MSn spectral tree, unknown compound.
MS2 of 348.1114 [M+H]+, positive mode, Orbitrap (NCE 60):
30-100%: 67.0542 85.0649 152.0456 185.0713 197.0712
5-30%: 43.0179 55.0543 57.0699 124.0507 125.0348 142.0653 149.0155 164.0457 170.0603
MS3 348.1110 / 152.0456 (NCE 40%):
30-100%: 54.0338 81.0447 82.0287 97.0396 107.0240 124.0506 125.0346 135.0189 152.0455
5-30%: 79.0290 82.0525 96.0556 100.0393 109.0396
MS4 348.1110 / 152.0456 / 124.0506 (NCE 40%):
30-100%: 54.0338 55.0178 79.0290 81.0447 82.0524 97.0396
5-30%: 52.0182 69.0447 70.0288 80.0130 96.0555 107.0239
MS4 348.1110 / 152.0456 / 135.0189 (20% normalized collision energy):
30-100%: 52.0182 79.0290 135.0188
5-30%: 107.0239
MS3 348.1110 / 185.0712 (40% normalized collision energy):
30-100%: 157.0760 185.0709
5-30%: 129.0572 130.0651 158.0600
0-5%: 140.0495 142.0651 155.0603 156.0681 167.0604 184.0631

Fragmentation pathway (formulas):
C17H19ClN3O3+, minus C11H13ClO gives C6H6N3O2+, minus CO gives C5H6N3O+
C17H19ClN3O3+, minus C11H13ClO gives C6H6N3O2+, minus H3N gives C6H3N2O2+
C17H19ClN3O3+, minus C6H10ClNO2 gives C11H9N2O+
- Give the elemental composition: C17H18ClN3O3
- Identify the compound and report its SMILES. O=C1C2=C(CN1CC1CCCO1)NC(=O)NC2c1ccccc1Cl
